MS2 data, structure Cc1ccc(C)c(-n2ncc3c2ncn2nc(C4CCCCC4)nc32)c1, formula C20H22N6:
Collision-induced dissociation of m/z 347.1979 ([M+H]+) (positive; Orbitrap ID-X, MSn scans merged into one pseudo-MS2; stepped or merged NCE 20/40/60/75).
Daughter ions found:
peak_mz = 55.054,77.038,105.070,115.054,130.065,131.073,168.068,169.076,183.092,184.087,186.090,187.098,215.129,227.117,265.120,347.198
Relative intensity = 8,6,5,5,21,12,5,20,9,5,6,7,4,14,5,100
ann = C4H7+,C6H5+,C8H9+,-,-,-,-,-,-,-,-,-,-,-,C14H13N6+,C20H23N6+
